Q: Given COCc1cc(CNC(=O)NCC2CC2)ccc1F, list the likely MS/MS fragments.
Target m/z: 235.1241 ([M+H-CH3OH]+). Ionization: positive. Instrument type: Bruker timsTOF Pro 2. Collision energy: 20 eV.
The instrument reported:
small peaks, 0-5% | 91.055; 164.051; 175.092
mid-size peaks, 5-30% | 118.066; 123.061; 163.092; 172.113; 235.124
big peaks, 30-100% | 138.072; 161.072; 181.078
CCS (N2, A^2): 164.1
